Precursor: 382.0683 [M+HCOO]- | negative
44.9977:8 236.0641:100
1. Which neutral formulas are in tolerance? C15H13F2N3O2S (+1.3 ppm), C18H15N3S2 (-1.9 ppm), C14H12FN3O6 (-2.7 ppm), C11H12N7O4P (+3.7 ppm); 44 CHNOPSFCl formulas within 5 ppm
2. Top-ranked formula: C15H13F2N3O2S
3. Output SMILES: Cc1cc(=O)n2c(n1)SCC2CC(=O)Nc1ccc(F)c(F)c1
4. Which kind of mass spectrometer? Orbitrap ID-X
5. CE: NCE 15%
